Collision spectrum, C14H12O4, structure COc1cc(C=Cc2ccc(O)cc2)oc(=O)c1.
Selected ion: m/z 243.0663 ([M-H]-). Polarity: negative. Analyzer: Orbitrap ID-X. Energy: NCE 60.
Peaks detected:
(44.9976 61)
(65.0026 394)
(92.9974 99)
(108.0209 54)
(115.0546 135)
(119.0495 978)
(143.0494 1000)
(156.0572 130)
(167.0494 295)
(183.0442 474)
